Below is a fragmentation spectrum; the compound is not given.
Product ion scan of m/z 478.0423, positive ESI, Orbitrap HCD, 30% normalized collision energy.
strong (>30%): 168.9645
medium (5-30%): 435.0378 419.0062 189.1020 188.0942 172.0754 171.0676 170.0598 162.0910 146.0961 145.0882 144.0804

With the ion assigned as [M+H]+, the free molecule has mass 478.0423 - 1.0073 = 477.0350.
The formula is C20H20BrN3O4S (-1.6 ppm, RDBE 12).
Fragment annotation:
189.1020 C11H13N2O+, loss of C9H8BrNO3S
188.0942 C11H12N2O+, loss of C9H9BrNO3S
168.9645 C7H6Br+, loss of C13H15N3O4S
146.0961 C10H12N+, loss of C10H9BrN2O4S
145.0882 C10H11N+, loss of C10H10BrN2O4S
Likely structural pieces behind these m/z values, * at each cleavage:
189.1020 *Nc1onc(C)c1-c1ccc(C)c(*)c1
188.0942 *Nc1onc(C)c1-c1ccc(C)c(*)c1
168.9645 *Cc1ccc(Br)cc1
Assigned: N-[4-(3-{[(4-BROMOPHENYL)METHYL]SULFAMOYL}-4-METHYLPHENYL)-3-METHYL-1,2-OXAZOL-5-YL]ACETAMIDE / C20H20BrN3O4S / c1(Br)ccc(CNS(=O)(=O)c2cc(-c3c(C)noc3NC(C)=O)ccc2C)cc1
